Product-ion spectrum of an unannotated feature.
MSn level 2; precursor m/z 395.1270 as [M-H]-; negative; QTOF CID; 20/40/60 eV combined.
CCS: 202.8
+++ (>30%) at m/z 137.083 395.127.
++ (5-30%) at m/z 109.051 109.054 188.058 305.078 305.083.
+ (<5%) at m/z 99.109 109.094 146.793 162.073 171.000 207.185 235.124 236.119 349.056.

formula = C21H21ClN4O2
smiles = c1c(CC(=O)NC2(c3nnc[nH]3)CCC2)cccc1OCc1ccc(Cl)cc1
